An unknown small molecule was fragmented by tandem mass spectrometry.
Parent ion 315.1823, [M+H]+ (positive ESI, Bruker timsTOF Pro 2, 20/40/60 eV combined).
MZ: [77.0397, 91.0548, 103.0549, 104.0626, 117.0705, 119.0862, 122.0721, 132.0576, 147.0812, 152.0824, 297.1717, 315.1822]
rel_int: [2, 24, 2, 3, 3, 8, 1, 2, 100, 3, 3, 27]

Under [M+H]+, neutral M equals 315.1823 - 1.0073 = 314.1750 Da.
For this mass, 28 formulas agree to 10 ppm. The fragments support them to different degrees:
C14H23FN4O3 -1.3 ppm, 97%
C17H22N4O2 +2.4 ppm, 99%
C10H19FN10O +7.3 ppm, 99%
Tie-break: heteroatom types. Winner C17H22N4O2 (+2.4 ppm, RDBE 9); runner-up C10H19FN10O needs more element kinds.
Here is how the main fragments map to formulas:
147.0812 C10H11O+, loss of C7H12N4O
119.0862 C9H11+, loss of C8H12N4O2
117.0705 C9H9+, loss of C8H14N4O2
104.0626 C8H8+, loss of C9H15N4O2
91.0548 C7H7+, loss of C10H16N4O2; benzyl/tropylium
Proposed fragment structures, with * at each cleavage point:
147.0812 *C(=O)c1ccc(C(C)C)cc1
119.0862 *c1ccc(C(C)C)cc1
117.0705 *c1ccc(C(C)C)cc1
The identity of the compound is CC(C)c1ccc(C(=O)NCc2nnc(C3CCOC3)[nH]2)cc1, formula C17H22N4O2.
Isomeric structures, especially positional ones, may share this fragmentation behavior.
